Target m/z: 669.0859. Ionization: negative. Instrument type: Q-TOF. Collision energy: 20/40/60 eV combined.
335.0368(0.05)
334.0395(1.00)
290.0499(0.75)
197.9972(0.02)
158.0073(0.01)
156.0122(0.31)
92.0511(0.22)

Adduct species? [2M-H]-. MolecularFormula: C15H13NO6S. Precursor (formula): C30H25N2O12S2-. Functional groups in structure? carboxylic acid, aniline nitrogen, sulfonamide, benzene ring. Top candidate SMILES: O=C(O)c1cc(S(=O)(=O)Nc2ccccc2)cc2c1OCCO2.
